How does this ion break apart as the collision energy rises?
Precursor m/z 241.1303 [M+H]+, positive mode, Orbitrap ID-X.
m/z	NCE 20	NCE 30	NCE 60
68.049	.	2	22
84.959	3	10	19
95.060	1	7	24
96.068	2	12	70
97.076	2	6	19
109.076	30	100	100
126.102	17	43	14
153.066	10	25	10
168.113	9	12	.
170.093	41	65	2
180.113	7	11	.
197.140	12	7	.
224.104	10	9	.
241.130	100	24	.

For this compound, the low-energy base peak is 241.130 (C10H17N4O3+) and the high-energy base peak is 109.076 (C6H9N2+).
1. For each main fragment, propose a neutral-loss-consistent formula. 224.104 C10H14N3O3+, 197.140 C9H17N4O+, 180.113 C9H14N3O+, 170.093 C7H12N3O2+, 168.113 C8H14N3O+, 153.066 C7H9N2O2+, 126.102 C6H12N3+, 109.076 C6H9N2+
2. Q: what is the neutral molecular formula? C10H16N4O3
3. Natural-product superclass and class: Amino acids and Peptides; Small peptides; Dipeptides
4. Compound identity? Anserine
5. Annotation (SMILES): Cn1cncc1CC(NC(=O)CCN)C(=O)O
